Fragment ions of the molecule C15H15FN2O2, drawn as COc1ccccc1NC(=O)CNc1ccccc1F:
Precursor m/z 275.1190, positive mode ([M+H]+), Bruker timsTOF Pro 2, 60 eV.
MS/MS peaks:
#M/Z,I(rel)
77.0395,0.99
80.0501,0.06
92.0503,0.04
95.0298,0.05
96.0379,0.11
97.0453,0.07
104.0507,0.06
108.0448,0.02
109.0529,0.61
120.0449,0.03
124.0563,1.00
CCS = 162.7
